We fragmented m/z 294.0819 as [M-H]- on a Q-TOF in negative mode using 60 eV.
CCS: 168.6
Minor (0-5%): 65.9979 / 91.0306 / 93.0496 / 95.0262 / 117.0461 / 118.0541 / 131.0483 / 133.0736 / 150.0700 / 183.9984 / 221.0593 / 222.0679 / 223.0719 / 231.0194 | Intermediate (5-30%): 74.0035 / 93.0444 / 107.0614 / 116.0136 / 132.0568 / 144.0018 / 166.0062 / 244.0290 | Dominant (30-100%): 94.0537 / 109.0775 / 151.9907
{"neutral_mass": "295.0888", "precursor_ion": "C14H14ClFN3O-", "fragments": "151.9907 C7H3ClNO-, 109.0775 C6H9N2-, 94.0537 C5H6N2-", "formula": "C14H15ClFN3O", "rdbe": "8", "groups": "amide; benzene ring; imidazole; aryl fluoride; aryl chloride", "smiles": "CC(C)c1nccn1CC(=O)Nc1cc(Cl)ccc1F"}
